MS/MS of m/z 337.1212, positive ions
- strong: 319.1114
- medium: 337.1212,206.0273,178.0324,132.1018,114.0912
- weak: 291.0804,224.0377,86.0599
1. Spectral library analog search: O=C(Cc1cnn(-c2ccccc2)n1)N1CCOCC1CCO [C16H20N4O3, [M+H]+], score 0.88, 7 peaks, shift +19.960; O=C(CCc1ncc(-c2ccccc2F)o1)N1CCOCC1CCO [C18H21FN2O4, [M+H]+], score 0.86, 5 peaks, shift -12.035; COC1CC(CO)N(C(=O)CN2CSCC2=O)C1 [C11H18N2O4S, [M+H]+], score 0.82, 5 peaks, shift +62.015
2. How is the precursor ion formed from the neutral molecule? [M+H]+
3. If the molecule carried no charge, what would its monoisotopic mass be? 336.1144
4. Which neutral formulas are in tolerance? C16H20N2O4S (-1.4 ppm), C11H23F3N2O2S2 (-4.1 ppm), C15H23F2O2PS (+4.4 ppm); 42 CHNOPSFCl formulas within 5 ppm
5. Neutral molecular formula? C16H20N2O4S
6. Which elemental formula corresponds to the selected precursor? C16H21N2O4S+
7. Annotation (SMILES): Cc1ccc(-c2nc(CC(=O)N3CCOCC3CCO)cs2)o1
8. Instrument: Orbitrap ID-X
9. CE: 20% (normalized)
